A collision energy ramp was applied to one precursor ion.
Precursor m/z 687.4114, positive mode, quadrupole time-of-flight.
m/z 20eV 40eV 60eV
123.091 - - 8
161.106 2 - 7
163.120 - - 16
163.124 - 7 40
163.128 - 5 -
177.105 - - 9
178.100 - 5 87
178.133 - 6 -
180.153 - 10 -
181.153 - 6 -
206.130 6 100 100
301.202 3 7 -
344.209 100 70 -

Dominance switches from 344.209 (C18H26N5O2+) to 206.130 (C11H16N3O+) across the collision energy range.
Which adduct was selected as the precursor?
[2M+H]+
Exercise: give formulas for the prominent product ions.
344.209 C18H26N5O2+; 206.130 C11H16N3O+; 163.124 C10H15N2+
Composition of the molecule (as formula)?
C18H25N5O2
Translate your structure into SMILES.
CCn1cc(C2CCN(C(=O)Nc3c(C)noc3C3CC3)CC2)cn1
